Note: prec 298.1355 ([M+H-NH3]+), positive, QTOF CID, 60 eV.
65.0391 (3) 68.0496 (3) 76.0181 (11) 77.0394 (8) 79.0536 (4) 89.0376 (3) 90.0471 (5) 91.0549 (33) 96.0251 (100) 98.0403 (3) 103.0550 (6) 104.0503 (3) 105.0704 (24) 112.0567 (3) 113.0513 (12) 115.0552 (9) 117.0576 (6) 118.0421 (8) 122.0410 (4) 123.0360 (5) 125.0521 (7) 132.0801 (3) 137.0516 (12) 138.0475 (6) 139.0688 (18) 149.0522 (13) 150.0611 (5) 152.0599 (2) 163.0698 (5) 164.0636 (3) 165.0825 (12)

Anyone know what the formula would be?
C17H19FN4O
Structure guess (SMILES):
NC(C(=O)N1CCN(c2ccc(F)cn2)CC1)c1ccccc1
